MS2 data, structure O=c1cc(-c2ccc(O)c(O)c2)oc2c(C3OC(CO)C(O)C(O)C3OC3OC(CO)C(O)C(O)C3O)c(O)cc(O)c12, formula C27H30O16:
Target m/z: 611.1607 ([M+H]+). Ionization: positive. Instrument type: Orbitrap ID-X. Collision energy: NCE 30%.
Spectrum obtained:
449.1070:100[C21H21O11+] 329.0652:79[C17H13O7+] 431.0965:41[C21H19O10+] 413.0863:22[C21H17O9+] 287.0548:21[C15H11O6+] 353.0649:18[C19H13O7+] 311.0547:13[C17H11O6+] 383.0752:9[C20H15O8+] 299.0549:8[C16H11O6+] 85.0281:7[C4H5O2+] 91.0387:7[C3H7O3+] 395.0754:6[C21H15O8+]
